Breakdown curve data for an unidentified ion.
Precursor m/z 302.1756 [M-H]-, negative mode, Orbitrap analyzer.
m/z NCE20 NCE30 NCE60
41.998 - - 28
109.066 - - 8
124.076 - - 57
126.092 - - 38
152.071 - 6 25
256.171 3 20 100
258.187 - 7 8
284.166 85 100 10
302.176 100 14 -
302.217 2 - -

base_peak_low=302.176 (C18H24NO3-); base_peak_high=256.171 (C17H22NO-)
Question: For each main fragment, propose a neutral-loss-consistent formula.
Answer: 284.166 C18H22NO2-, 256.171 C17H22NO-, 152.071 C8H10NO2-, 126.092 C7H12NO-, 124.076 C7H10NO-, 41.998 CNO-
Question: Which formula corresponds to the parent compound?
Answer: C18H25NO3
Question: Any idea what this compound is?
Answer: 2-[(4-phenylbutan-2-yl)carbamoyl]cyclohexanecarboxylic acid
Question: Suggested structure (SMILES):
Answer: CC(CCc1ccccc1)NC(=O)C1CCCCC1C(=O)O
